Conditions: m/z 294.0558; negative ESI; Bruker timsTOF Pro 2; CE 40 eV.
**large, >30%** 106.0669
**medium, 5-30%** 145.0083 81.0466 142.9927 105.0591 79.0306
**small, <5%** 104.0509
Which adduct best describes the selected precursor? [M-H]-. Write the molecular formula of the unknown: C12H13N3O4S. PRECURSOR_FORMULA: C12H12N3O4S-. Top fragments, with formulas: 145.0083 C4H5N2O2S-; 106.0669 C7H8N-; 81.0466 C4H5N2-. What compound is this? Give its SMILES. Cc1ccc(NS(=O)(=O)c2cnn(C)c2)cc1C(=O)O. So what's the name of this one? 2-methyl-5-(1-methyl-1H-pyrazole-4-sulfonamido)benzoic acid.
